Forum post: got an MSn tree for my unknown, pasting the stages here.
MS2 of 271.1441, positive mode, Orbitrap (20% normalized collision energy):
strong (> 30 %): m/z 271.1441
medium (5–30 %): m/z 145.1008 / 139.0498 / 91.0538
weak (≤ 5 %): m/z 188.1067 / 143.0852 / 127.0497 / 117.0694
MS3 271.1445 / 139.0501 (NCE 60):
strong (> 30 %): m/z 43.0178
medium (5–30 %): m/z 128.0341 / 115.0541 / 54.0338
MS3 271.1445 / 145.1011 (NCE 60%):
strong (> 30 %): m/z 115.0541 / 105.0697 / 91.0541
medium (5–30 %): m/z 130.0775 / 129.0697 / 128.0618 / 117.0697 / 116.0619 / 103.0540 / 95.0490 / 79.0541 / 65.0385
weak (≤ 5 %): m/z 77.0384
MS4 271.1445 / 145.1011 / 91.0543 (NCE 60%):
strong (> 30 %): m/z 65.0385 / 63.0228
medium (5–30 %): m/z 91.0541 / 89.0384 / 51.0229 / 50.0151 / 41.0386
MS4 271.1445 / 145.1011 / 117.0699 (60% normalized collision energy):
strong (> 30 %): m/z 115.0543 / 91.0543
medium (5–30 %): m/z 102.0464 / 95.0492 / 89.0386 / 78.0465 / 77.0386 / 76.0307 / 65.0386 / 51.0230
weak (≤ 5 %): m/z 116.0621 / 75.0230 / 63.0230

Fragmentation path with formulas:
C16H19N2O2+, minus C10H12 gives C6H7N2O2+
C16H19N2O2+, minus C5H6N2O2 gives C11H13+, minus C4H6 gives C7H7+
C16H19N2O2+, minus C5H6N2O2 gives C11H13+, minus C2H4 gives C9H9+
Adduct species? [M+H]+. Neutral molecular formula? C16H18N2O2. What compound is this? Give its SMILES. Cc1cc(C(=O)N2CCC(Cc3ccccc3)C2)no1.
